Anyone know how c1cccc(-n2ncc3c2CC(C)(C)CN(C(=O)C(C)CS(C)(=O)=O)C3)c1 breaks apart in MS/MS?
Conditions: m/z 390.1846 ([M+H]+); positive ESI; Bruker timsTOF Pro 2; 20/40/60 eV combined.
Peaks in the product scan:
Low abundance [<5%]: 127.0546,129.0612,130.0656 [C9H8N+],143.0733,170.0845,199.1230 [C13H15N2+],213.1389 [C14H17N2+],225.1391 [C15H17N2+],240.1497 [C15H18N3+]
Less abundant [5-30%]: 117.0623,144.0810,154.0654 [C11H8N+],156.0686,242.1653 [C15H20N3+]
Abundant [>30%]: 171.0919 [C11H11N2+],390.1850 [C20H28N3O3S+]
Ion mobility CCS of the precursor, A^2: 186.8
